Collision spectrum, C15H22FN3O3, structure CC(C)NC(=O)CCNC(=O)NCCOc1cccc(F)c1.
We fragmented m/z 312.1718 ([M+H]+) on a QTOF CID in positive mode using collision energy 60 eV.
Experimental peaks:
MINOR (up to 5%) at m/z 113.1087 [C6H13N2+].
INTERMEDIATE (5 to 30%) at m/z 87.0564 [C3H7N2O+] / 91.0561 / 95.0298 [C6H4F+] / 97.0408 / 99.0562 [C4H7N2O+] / 101.0396 / 102.0919 [C5H12NO+] / 111.0615 [C7H8F+] / 113.0400 [C6H6FO+] / 115.0509 [C4H7N2O2+].
DOMINANT (over 30%) at m/z 70.0301 [C3H4NO+] / 72.0457 [C3H6NO+] / 98.0248 / 109.0456 [C7H6F+] / 114.0922 [C6H12NO+].
